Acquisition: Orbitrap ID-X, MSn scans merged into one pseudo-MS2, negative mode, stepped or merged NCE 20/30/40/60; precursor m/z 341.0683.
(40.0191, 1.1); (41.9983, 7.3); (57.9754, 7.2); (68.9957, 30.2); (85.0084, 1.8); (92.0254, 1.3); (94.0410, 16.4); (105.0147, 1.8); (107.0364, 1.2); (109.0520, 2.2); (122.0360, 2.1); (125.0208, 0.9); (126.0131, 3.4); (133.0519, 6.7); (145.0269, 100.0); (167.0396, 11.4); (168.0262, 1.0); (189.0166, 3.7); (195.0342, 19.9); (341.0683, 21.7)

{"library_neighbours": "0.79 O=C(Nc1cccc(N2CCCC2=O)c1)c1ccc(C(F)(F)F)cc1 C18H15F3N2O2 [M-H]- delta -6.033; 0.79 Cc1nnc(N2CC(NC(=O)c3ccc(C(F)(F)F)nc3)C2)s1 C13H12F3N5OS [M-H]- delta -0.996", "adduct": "[M-H]-", "neutral_mass": "342.0762", "formula": "C14H13F3N4OS", "fragments": "195.0342 C7H7N4OS-, 145.0269 C7H4F3-, 68.9957 CF3-", "name": "N-[1-(5-Methyl-1,3,4-thiadiazol-2-yl)azetidin-3-yl]-2-(trifluoromethyl)benzamide", "smiles": "Cc1nnc(N2CC(NC(=O)c3ccccc3C(F)(F)F)C2)s1"}
